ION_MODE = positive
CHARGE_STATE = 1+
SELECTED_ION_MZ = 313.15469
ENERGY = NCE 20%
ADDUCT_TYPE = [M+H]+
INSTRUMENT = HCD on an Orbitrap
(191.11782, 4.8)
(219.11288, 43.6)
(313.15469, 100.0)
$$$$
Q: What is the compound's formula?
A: C18H20N2O3
Q: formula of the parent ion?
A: C18H21N2O3+
Q: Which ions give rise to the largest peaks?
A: 219.11288 C12H15N2O2+, 191.11782 C11H15N2O+
Q: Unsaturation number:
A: 10
Q: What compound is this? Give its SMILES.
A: COc1ccccc1N1CCN(C(=O)Oc2ccccc2)CC1
